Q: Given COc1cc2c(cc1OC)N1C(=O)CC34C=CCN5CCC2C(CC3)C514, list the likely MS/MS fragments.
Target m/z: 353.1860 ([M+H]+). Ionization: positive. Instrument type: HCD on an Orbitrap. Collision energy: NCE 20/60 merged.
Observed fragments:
117.057 4 C8H7N+
118.065 5
120.081 4
132.081 12
148.112 5
158.096 4 C11H12N+
160.076 4 C10H10NO+
161.083 4 C10H11NO+
190.086 4
192.102 3
266.118 5 C17H16NO2+
337.155 3 C20H21N2O3+
353.186 100 C21H25N2O3+
